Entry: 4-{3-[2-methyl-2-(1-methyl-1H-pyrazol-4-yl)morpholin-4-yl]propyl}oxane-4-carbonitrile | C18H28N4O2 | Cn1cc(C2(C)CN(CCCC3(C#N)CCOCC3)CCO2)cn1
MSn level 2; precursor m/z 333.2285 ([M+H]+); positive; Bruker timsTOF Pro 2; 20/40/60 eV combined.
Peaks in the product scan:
m/z | интенсивность
333.2298 | 1000
251.1762 | 657
150.1035 | 97
99.0685 | 93
195.1498 | 72
123.0911 | 66
181.1219 | 57
95.0614 | 54
122.0970 | 49
121.0769 | 46
94.0657 | 39
288.1946 | 36
287.1873 | 36
109.0770 | 35
137.0967 | 33
80.0504 | 32
182.1288 | 31
289.2022 | 26
Ion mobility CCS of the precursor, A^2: 175.5
